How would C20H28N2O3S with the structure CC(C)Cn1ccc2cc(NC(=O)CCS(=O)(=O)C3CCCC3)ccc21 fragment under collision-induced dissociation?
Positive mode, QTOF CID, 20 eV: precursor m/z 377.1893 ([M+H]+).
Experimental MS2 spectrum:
102.9851 33 C3H3O2S+
120.9956 310 C3H5O3S+
189.0588 71 C8H13O3S+
189.1392 372 C12H17N2+
225.1394 47 C15H17N2+
243.1498 701 C15H19N2O+
291.1153 21 C15H19N2O2S+
309.1256 29 C15H21N2O3S+
359.1781 38 C20H27N2O2S+
377.1897 999 C20H29N2O3S+
